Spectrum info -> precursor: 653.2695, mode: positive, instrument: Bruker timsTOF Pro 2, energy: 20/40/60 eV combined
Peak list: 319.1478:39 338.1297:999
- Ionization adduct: [2M+Na]+
- What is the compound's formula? C17H21N3OS
- Elemental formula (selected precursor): C34H42N6NaO2S2+
- Fragment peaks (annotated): 338.1297 C17H21N3NaOS+
